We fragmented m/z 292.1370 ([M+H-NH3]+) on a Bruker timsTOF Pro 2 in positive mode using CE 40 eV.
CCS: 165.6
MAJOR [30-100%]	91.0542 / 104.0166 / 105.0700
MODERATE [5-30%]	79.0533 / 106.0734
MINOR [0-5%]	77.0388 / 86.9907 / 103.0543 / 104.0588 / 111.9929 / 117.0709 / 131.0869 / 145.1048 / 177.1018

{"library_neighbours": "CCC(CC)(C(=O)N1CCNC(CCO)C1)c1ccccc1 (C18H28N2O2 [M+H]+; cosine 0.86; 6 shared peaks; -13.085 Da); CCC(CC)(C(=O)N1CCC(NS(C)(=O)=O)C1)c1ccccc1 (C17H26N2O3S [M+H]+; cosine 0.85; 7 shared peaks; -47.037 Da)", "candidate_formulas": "C16H24N2O2S (+1.4 ppm), C13H22F6O (-3.9 ppm), C8H20F4N6O2 (-6.9 ppm), C8H21ClN10O (-8.3 ppm), C14H23F3N2S (+9.3 ppm); 27 CHNOPSFCl formulas within 10 ppm", "formula": "C16H24N2O2S", "fragments": "105.0700 C8H9+, 104.0166 C3H6NOS+, 91.0542 C7H7+, 86.9907 C3H3OS+, 79.0533 C6H7+", "diagnostic_ions": "91.0542 = benzyl/tropylium, 77.0388 = phenyl", "smiles": "CC(C)(C)C(Cc1ccccc1)NC(=O)CSCC(N)=O", "name": "2-[(carbamoylmethyl)sulfanyl]-N-(3,3-dimethyl-1-phenylbutan-2-yl)acetamide"}
